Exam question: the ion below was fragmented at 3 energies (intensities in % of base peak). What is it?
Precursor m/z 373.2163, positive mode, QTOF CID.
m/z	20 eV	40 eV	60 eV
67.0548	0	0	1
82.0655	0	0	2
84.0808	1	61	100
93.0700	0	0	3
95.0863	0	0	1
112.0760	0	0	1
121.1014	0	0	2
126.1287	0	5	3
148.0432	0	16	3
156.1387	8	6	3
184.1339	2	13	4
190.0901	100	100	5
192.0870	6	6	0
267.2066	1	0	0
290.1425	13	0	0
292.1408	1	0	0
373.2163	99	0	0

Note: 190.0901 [C8H16NO2S+] is the top peak at low CE, replaced by 84.0808 [C5H10N+] once the energy is high.
What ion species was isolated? [M+H]+. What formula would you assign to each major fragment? 190.0901 C8H16NO2S+, 184.1339 C10H18NO2+, 148.0432 C5H10NO2S+, 84.0808 C5H10N+. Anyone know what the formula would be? C18H32N2O4S. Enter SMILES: C(C)CS(=O)(=O)N1CCCCC1C(=O)N1CCCC2(CCOCC2)C1.
